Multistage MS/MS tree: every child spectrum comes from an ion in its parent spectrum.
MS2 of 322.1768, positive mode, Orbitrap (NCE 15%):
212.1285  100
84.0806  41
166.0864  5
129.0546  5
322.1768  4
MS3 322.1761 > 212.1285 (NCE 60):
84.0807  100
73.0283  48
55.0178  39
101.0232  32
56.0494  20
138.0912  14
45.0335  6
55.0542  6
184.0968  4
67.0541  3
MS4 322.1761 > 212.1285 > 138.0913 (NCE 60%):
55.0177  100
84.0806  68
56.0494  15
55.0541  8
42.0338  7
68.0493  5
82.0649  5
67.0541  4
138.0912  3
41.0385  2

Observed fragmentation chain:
C16H24N3O4+ -(C5H6N2O)-> C11H18NO3+ -(C3H6O2)-> C8H12NO+
ADDUCT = [M+H]+
FORMULA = C16H23N3O4
SMILES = C1CCN(C(=O)CCC(=O)OCC)CC1Oc1ccnc(C)n1
